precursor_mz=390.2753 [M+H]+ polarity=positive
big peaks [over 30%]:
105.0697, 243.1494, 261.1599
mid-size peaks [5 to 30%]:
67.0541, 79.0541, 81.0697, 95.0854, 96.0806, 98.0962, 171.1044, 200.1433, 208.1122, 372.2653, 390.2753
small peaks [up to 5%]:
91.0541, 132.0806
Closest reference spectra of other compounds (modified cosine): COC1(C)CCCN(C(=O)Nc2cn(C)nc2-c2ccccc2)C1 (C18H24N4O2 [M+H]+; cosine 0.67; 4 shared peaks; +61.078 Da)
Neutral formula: C22H35N3O3
Main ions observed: 372.2653 C22H34N3O2+, 261.1599 C15H21N2O2+, 243.1494 C15H19N2O+, 200.1433 C14H18N+, 105.0697 C8H9+, 98.0962 C6H12N+, 95.0854 C7H11+, 81.0697 C6H9+
Enter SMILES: CC1CC(CNC(=O)NCC2CCN(CC(O)c3ccccc3)CC2)CCO1
Instrument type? Orbitrap ID-X
Collision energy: merged NCE 20/30/60
